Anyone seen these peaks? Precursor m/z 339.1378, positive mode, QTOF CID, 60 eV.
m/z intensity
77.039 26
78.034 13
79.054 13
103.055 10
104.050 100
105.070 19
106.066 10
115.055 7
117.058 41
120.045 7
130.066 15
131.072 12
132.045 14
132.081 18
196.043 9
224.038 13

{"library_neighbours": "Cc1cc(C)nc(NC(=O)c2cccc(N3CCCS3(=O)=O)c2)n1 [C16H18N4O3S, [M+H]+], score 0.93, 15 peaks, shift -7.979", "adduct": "[M+H]+", "neutral_mass": "338.1300", "candidate_formulas": "C16H22N2O4S (+1.5 ppm), C21H19FO3 (-3.8 ppm), C9H19FN8O3S (+6.0 ppm); 67 CHNOPSFCl formulas within 10 ppm", "formula": "C16H22N2O4S", "diagnostic_ions": "77.039 = phenyl", "groups": "amide, aniline nitrogen, sulfonamide, benzene ring", "smiles": "C(=O)(NC(C)C1CCCO1)c1cccc(N2CCCS2(=O)=O)c1"}
